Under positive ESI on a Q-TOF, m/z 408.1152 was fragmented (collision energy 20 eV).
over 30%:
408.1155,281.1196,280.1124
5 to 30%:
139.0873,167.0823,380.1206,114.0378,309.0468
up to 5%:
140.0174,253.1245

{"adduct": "[M+H]+", "candidate_formulas": "C12H22FNO13 (+1.0 ppm), C19H22ClN3O3S (+2.2 ppm), C21H17N3O6 (-9.4 ppm), C19H21NO7S (+9.9 ppm); 178 CHNOPSFCl formulas within 10 ppm", "formula": "C19H22ClN3O3S", "smiles": "C(Oc1ccc(Cl)cc1)c1nc(C)c(C(=O)N2CCNC(=O)C2C(C)C)s1"}
